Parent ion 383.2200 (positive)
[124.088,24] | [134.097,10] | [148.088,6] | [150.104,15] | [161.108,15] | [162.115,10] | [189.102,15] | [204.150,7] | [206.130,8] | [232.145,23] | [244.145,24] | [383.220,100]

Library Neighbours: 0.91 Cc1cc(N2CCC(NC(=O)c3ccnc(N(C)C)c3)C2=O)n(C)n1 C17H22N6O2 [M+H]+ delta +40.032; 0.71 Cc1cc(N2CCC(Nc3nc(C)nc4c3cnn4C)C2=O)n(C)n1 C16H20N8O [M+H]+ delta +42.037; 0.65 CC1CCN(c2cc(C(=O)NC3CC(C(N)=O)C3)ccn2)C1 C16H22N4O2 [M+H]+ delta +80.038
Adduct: [M+H]+
Candidate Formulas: C17H27FN6O3 (-0.4 ppm), C18H31N4O3P (-1.7 ppm), C20H26N6O2 (+2.6 ppm); 55 CHNOPSFCl formulas within 10 ppm
Formula: C20H26N6O2
Fragments: 244.145 C14H18N3O+, 232.145 C13H18N3O+, 206.130 C11H16N3O+, 189.102 C11H13N2O+, 162.115 C10H14N2+, 161.108 C10H13N2+, 150.104 C8H12N3+, 124.088 C6H10N3+
Rdbe: 11
Groups: amide, lactam, pyridine, pyrrolidine, pyrazole
Smiles: Cc1cc(N2CCC(NC(=O)c3ccnc(N4CCC(C)C4)c3)C2=O)n(C)n1
Instrument: Bruker timsTOF Pro 2
Collision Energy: stepped 20/40/60 eV
Ccs: 209.3
